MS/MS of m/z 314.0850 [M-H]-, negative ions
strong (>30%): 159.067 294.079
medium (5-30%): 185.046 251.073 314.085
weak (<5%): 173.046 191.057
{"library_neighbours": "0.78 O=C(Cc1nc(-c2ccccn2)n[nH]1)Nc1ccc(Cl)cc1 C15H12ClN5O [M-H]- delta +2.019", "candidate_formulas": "C18H10FN5 (+0.8 ppm), C10H20ClFN3O3P (+2.5 ppm), C15H11F2N5O (-2.8 ppm); 24 CHNOPSFCl formulas within 5 ppm", "formula": "C15H11F2N5O", "precursor_ion": "C15H10F2N5O-", "groups": "amide; benzene ring; pyridine; aryl fluoride", "smiles": "O=C(Cc1nc(-c2ccccn2)n[nH]1)Nc1cc(F)ccc1F", "name": "N-(2,5-DIFLUOROPHENYL)-2-[3-(PYRIDIN-2-YL)-1H-1,2,4-TRIAZOL-5-YL]ACETAMIDE", "instrument": "Orbitrap ID-X", "collision_energy": "30% (normalized)"}
